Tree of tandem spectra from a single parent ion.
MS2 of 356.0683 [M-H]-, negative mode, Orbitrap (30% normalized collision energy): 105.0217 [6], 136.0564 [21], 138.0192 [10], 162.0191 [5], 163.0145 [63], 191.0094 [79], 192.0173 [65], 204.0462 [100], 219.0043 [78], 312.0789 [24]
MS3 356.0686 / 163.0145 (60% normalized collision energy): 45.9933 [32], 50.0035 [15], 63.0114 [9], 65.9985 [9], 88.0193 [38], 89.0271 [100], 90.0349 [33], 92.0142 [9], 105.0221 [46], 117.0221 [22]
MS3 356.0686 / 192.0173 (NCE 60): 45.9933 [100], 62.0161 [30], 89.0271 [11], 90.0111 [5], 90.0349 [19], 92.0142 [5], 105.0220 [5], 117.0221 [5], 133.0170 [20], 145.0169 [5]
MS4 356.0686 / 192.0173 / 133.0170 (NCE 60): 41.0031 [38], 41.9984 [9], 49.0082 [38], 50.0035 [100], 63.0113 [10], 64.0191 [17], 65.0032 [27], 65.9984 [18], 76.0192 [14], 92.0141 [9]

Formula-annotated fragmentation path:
C17H11FN3O5-, minus C10H8FNO2 gives C7H3N2O3-
C17H11FN3O5-, minus C9H7FNO gives C8H4N2O4-, minus CHNO2 gives C7H3NO2-
Question: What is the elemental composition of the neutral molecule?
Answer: C17H12FN3O5
Question: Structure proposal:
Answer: O=C(Cn1c(=O)oc2cc([N+](=O)[O-])ccc21)N1CCc2ccc(F)cc21
